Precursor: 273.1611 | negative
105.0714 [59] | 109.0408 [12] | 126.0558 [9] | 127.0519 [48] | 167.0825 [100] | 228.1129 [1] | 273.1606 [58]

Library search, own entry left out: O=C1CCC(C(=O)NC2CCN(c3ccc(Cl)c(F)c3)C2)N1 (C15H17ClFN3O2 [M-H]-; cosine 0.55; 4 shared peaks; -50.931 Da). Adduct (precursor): [M-H]-. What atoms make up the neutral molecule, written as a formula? C16H22N2O2. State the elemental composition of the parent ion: C16H21N2O2-. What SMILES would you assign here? Cc1ccccc1CC(C)(C)NC(=O)C1CCC(=O)N1. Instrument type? Bruker timsTOF Pro 2. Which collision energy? stepped 20/40/60 eV. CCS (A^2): 167.9.
